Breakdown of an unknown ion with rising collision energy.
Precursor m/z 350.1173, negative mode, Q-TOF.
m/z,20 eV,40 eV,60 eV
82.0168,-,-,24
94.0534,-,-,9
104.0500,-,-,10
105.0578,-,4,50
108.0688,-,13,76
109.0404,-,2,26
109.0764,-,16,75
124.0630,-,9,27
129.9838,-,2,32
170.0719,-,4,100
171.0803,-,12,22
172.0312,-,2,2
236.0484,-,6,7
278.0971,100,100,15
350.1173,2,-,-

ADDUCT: [M-H]-
FRAGMENTS: 278.0971 C13H16N3O2S-, 129.9838 C3H2N2O2S-, 109.0764 C6H9N2-
FORMULA: C16H21N3O4S
SMILES: Cc1ccc(N(CCC(=O)O)S(=O)(=O)c2cn(C(C)C)cn2)cc1
